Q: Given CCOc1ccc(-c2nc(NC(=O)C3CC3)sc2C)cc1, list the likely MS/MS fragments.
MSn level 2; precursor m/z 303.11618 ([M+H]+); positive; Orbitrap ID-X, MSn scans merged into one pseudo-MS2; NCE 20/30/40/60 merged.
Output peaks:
69.03313 = 9; 103.05407 = 3; 121.06465 = 6; 128.10675 = 2; 131.04899 = 5; 132.05681 = 5; 133.05206 = 2; 137.04179 = 2; 147.02616 = 2; 148.07545 = 4; 150.01324 = 12; 150.02446 = 3; 151.03231 = 2; 163.02104 = 4; 165.03671 = 13; 178.05583 = 8; 206.05075 = 13; 207.05853 = 23; 235.08986 = 100; 303.11603 = 71
